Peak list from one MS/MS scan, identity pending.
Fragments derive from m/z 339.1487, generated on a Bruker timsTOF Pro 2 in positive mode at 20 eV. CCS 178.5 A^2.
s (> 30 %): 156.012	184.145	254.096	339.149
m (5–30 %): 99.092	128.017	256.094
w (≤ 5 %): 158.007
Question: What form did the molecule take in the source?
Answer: [M+H]+
Question: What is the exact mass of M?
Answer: 338.1413
Question: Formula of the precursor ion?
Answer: C15H23N4O3S+
Question: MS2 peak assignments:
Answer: 254.096 C11H16N3O2S+; 184.145 C9H18N3O+; 156.012 C6H6NO2S+; 128.017 C5H6NOS+; 99.092 C5H11N2+
Question: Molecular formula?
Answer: C15H22N4O3S
Question: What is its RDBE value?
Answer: 7
Question: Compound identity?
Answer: N-cyclopropyl-2-{4-[2-(4-methyl-2-oxo-2,3-dihydro-1,3-thiazol-3-yl)acetyl]piperazin-1-yl}acetamide
Question: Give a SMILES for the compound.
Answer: Cc1csc(=O)n1CC(=O)N1CCN(CC(=O)NC2CC2)CC1
